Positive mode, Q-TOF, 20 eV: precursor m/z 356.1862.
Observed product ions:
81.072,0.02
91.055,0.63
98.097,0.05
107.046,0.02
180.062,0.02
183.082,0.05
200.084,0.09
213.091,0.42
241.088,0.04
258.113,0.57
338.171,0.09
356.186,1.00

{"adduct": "[M+H]+", "formula": "C21H25NO4", "smiles": "O(Cc1ccccc1)c1ccc(OCC(=O)NC2CCC(O)CC2)cc1", "name": "2-[4-(benzyloxy)phenoxy]-N-(4-hydroxycyclohexyl)acetamide"}
